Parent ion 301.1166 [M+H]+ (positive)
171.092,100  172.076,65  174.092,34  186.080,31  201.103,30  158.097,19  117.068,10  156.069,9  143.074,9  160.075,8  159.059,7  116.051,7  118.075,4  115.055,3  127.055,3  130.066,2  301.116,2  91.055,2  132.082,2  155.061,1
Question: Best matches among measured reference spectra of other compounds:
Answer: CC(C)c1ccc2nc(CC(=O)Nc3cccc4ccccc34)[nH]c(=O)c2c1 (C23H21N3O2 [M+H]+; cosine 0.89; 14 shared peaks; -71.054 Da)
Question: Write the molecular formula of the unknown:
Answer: C14H15F3N2O2
Question: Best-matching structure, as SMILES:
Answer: c1cc2nc(COCC(F)(F)F)[nH]c(=O)c2cc1C(C)C
Question: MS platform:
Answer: Bruker timsTOF Pro 2
Question: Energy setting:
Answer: 40 eV
Question: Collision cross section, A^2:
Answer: 165.5
